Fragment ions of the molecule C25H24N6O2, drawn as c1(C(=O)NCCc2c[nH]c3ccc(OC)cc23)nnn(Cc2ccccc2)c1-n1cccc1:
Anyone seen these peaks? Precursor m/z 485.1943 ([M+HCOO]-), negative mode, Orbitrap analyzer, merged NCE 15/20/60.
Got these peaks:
41.9982 : 10 CNO-, 44.9977 : 100, 65.9983 : 3, 66.0347 : 74 C4H4N-, 116.0504 : 4 C8H6N-, 128.0506 : 21 C9H6N-, 160.0515 : 15 C8H6N3O-, 171.0557 : 21 C10H7N2O-, 184.0642 : 7 C11H8N2O-, 199.0871 : 5 C12H11N2O-, 215.0818 : 4 C12H11N2O2-, 238.0976 : 14, 258.0801 : 3, 273.1028 : 3, 299.1191 : 3, 333.1348 : 3, 344.1397 : 6, 411.1826 : 32, 439.1888 : 79 C25H23N6O2-
